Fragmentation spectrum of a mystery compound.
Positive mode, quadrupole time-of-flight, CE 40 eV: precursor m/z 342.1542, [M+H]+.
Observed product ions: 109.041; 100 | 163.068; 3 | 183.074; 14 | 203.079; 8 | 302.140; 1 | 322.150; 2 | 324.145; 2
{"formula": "C15H18F3N5O", "smiles": "CN(CC1CCc2nc(C(F)(F)F)cn2C1)C(=O)c1cnn(C)c1"}
